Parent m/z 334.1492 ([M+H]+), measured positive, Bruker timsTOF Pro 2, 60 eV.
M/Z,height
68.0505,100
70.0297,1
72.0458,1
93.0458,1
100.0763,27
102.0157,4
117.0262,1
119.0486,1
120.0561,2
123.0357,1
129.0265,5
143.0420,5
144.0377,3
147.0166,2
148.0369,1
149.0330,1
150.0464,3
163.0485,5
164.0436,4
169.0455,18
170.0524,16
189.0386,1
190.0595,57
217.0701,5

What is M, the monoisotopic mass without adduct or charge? 333.1413. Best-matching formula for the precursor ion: C13H19F3N5O2+. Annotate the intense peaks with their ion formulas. 217.0701 C8H8F3N4+, 190.0595 C7H7F3N3+, 170.0524 C7H6F2N3+, 164.0436 C5H5F3N3+, 150.0464 C7H5FN3+, 143.0420 C6H5F2N2+, 100.0763 C5H10NO+, 68.0505 C4H6N+. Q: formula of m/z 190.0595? C7H7F3N3+. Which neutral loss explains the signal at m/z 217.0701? C5H11NO2. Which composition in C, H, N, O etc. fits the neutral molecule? C13H18F3N5O2. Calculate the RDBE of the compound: 6. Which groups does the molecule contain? amide; methoxy; secondary amine; aniline nitrogen; pyrrolidine; pyrimidine; trifluoromethyl. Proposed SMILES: COC1CNC(C(=O)NCCNc2nccc(C(F)(F)F)n2)C1.
